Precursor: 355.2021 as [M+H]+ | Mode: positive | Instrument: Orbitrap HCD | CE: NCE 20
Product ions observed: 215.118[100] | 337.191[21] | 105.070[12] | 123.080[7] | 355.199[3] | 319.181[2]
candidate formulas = C12H28FN6O3P (+1.0 ppm), C21H26N2O3 (+1.4 ppm), C18H27FN2O4 (-1.9 ppm), C18H30ClF3O (+3.1 ppm), C13H30N4O5S (+3.2 ppm); 19 CHNOPSFCl formulas within 5 ppm
formula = C21H26N2O3
fragments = 337.191 C21H25N2O2+; 215.118 C13H15N2O+; 105.070 C8H9+
neutral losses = H2O (water) to 337.191
rdbe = 10
smiles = Cc1ccc(Cn2cccc(NC(=O)CC3(O)CCCCC3)c2=O)cc1
